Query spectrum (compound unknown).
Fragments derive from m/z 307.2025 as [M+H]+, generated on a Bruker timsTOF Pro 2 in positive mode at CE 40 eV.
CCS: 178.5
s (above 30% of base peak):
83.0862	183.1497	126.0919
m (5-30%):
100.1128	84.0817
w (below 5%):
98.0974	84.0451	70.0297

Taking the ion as [M+H]+, the neutral mass is 307.2025 - 1.0073 = 306.1952 Da.
14 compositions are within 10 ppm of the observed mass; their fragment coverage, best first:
C10H26N8OS +0.6 ppm, 100%
C14H27FN2O4 -0.9 ppm, 100%
C17H26N2O3 +2.9 ppm, 100%
C12H27ClN6O +5.7 ppm, 100%
C11H27N6O2P +6.2 ppm, 100%
Tied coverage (C17H26N2O3 / C10H26N8OS). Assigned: C17H26N2O3 | +2.9 ppm | RDBE 6
Interpretation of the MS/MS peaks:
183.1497 C10H19N2O+, loss of C7H8O2
126.0919 C7H12NO+, loss of C10H15NO2
100.1128 C6H14N+, loss of C11H13NO3
84.0817 C5H10N+, loss of C12H17NO3
83.0862 C6H11+, loss of C11H16N2O3
Match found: C17H26N2O3 / COc1cccc(OC(C)CNC(=O)N2C(C)CCC2C)c1
